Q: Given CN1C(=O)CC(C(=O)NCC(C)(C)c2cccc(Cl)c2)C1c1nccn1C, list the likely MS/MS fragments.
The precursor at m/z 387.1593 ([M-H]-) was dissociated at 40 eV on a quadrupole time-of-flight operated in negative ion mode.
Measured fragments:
m/z: 112.040,121.077,153.048,189.054,204.078,264.079,330.140,387.158
I: 103,184,999,95,446,584,160,204
annotation: C5H6NO2-,C7H9N2-,C9H10Cl-,-,C10H10N3O2-,C14H15ClNO2-,C18H21ClN3O-,C20H24ClN4O2-
Collision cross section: 196.5
